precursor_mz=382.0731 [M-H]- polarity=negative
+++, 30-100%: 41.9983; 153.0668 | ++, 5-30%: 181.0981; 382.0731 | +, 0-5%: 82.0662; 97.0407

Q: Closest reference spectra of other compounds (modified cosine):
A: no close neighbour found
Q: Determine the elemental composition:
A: C17H19Cl2N3O3
Q: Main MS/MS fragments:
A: 181.0981 C9H13N2O2-; 153.0668 C7H9N2O2-; 97.0407 C4H5N2O-; 41.9983 CNO-
Q: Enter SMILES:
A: CC(C(=O)NCc1ccc(Cl)cc1Cl)N1C(=O)NC2(CCCC2)C1=O
Q: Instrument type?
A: Orbitrap ID-X, MSn scans merged into one pseudo-MS2
Q: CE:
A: NCE 20/40/45/60 merged
